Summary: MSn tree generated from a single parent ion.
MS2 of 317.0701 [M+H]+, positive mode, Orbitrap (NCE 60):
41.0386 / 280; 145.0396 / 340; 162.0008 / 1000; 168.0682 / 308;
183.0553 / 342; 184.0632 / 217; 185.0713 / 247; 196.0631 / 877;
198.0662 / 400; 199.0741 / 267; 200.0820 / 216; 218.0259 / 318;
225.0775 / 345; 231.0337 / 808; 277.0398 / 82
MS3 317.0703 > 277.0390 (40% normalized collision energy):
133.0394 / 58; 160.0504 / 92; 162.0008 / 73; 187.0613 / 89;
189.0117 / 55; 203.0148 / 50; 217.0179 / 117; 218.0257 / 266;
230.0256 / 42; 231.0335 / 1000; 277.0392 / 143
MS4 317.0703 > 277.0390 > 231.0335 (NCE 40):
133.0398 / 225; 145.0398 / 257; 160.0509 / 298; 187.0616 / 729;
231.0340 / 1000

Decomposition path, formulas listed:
C14H13N4O3S+ -(C3H4)-> C11H9N4O3S+ -(CH2O2)-> C10H7N4OS+
formula	C14H12N4O3S
smiles	C(C=C)n1c(=O)c2ccccc2n2c(SCC(=O)O)nnc12
